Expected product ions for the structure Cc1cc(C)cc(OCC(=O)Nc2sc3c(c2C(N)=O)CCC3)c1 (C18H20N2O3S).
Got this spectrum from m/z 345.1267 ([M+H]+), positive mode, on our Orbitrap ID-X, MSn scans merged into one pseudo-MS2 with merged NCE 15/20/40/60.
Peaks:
178.0320 [1.000] [C9H8NOS+]
328.1001 [0.721] [C18H18NO3S+]
206.0270 [0.704] [C10H8NO2S+]
310.0896 [0.452] [C18H16NO2S+]
196.0425 [0.350] [C9H10NO2S+]
122.0058 [0.256] [C6H4NS+]
135.0803 [0.120] [C9H11O+]
65.0385 [0.083]
92.0493 [0.076]
166.0321 [0.057] [C8H8NOS+]
70.9949 [0.046]
282.0949 [0.045] [C17H16NOS+]
123.0262 [0.039] [C7H7S+]
79.0541 [0.037] [C6H7+]
150.0370 [0.034] [C8H8NS+]
44.9793 [0.032]
